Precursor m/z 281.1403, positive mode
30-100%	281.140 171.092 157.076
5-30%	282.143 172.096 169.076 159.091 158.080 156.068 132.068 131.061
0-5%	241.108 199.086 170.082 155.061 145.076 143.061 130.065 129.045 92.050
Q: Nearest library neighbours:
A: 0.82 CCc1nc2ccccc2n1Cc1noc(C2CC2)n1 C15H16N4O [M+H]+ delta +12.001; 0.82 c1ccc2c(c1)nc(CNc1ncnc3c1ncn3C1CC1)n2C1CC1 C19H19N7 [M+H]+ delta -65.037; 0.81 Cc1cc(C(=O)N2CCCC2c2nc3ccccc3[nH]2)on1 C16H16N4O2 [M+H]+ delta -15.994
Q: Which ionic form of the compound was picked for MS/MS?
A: [M+H]+
Q: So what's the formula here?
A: C16H16N4O
Q: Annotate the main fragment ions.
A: 171.092 C11H11N2+, 169.076 C11H9N2+, 157.076 C10H9N2+, 156.068 C10H8N2+, 131.061 C8H7N2+
Q: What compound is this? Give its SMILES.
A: c1ccc2c(c1)nc(C1CC1)n2Cc1nc(C2CC2)no1
Q: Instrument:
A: Bruker timsTOF Pro 2
Q: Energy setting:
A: 20/40/60 eV combined
Q: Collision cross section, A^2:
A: 167.6
